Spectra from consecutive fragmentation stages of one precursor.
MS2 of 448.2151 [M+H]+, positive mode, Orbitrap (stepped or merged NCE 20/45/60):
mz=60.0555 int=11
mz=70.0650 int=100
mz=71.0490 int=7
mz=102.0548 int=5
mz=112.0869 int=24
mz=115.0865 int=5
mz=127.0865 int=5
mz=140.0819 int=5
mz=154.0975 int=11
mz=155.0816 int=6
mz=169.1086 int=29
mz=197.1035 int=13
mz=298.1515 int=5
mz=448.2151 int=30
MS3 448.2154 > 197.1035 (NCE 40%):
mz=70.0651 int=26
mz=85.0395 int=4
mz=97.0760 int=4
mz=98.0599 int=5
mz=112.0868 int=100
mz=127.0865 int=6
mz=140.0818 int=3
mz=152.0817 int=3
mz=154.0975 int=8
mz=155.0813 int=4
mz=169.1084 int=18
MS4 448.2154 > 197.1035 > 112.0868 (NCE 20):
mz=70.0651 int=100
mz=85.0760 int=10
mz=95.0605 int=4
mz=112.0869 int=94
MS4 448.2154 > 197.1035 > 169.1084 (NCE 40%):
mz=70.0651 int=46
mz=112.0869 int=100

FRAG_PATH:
C16H30N7O8+ -(C8H17N3O6)-> C8H13N4O2+ -(C3H3NO2)-> C5H10N3+
C16H30N7O8+ -(C8H17N3O6)-> C8H13N4O2+ -(CO)-> C7H13N4O+
Identify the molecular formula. C16H29N7O8
Structure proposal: NC(N)=NCCCC(N)C(=O)NCC(=O)NC(CCC(=O)O)C(=O)NC(CO)C(=O)O
Identify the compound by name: Arg-gly-glu-ser
